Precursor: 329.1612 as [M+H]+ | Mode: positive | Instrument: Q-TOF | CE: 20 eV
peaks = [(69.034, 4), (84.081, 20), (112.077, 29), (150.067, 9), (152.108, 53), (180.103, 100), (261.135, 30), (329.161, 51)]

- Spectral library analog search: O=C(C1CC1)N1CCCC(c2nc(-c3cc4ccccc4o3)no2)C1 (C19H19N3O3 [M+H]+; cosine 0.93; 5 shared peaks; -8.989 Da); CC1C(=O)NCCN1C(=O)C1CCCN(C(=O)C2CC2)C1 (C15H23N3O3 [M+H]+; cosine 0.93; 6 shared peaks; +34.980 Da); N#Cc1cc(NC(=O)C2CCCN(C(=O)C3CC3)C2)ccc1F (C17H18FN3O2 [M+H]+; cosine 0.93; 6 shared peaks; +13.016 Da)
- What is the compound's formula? C17H20N4O3
- Best-matching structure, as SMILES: COc1ccc(-c2noc(C3CCCN(C(=O)C4CC4)C3)n2)cn1
- What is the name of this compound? 5-[5-(1-cyclopropanecarbonylpiperidin-3-yl)-1,2,4-oxadiazol-3-yl]-2-methoxypyridine
